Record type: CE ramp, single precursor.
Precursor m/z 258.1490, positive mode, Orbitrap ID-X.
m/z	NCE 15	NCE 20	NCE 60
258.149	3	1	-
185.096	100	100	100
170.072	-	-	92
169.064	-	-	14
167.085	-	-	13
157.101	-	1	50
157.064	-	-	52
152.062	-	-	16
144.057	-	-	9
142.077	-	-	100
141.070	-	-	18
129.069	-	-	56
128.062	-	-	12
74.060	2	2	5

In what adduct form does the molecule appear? [M+H]+. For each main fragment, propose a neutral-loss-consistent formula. 185.096 C13H13O+, 170.072 C12H10O+, 169.064 C12H9O+, 167.085 C13H11+, 157.101 C12H13+, 157.064 C11H9O+, 152.062 C12H8+, 142.077 C11H10+. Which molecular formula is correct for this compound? C16H19NO2. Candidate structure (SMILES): CCC(=O)NCC=C1CCc2ccc3c(c21)CCO3.
